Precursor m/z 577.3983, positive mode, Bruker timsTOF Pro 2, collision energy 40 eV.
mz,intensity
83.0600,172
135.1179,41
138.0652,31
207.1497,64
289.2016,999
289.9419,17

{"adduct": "[2M+H]+", "neutral_mass": "288.1950", "formula": "C16H24N4O", "fragments": "289.2016 C16H25N4O+; 207.1497 C12H19N2O+; 138.0652 C6H8N3O+; 135.1179 C10H15+; 83.0600 C4H7N2+", "smiles": "Cn1cc(CNC(=O)NC23CC4CC(CC(C4)C2)C3)cn1"}
